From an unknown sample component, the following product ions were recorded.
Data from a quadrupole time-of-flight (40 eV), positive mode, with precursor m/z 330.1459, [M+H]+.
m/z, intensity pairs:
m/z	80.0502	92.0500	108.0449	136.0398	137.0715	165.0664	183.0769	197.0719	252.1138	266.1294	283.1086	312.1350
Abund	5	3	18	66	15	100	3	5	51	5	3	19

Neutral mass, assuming [M+H]+: 330.1459 - 1.0073 = 329.1386 Da.
With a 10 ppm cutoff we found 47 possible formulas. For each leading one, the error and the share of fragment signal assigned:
C17H19N3O4 +3.2 ppm, 100%
C12H20ClN7O2 +5.8 ppm, 97%
C11H20N7O3P +6.4 ppm, 100%
C10H16FN9O3 +7.9 ppm, 97%
Rather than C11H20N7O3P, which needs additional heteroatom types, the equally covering C17H19N3O4 is selected (+3.2 ppm, RDBE 10).
Proposed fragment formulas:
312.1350 C17H18N3O3+, loss of water (H2O)
266.1294 C16H16N3O+, loss of CH4O3
252.1138 C15H14N3O+, loss of C2H6O3
165.0664 C8H9N2O2+, loss of C9H11NO2
137.0715 C7H9N2O+, loss of C10H11NO3
136.0398 C7H6NO2+, loss of C10H14N2O2
108.0449 C6H6NO+, loss of C11H14N2O3
Structural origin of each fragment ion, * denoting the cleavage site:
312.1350 *C(=O)CCc1ccc(NC(=O)c2c(C)c(C)nn(C)c2=O)cc1
165.0664 *C(=O)c1c(C)c(C)nn(C)c1=O
137.0715 *c1c(C)c(C)nn(C)c1=O
Match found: C17H19N3O4 / Cc1nn(C)c(=O)c(C(=O)Nc2ccc(CCC(=O)O)cc2)c1C
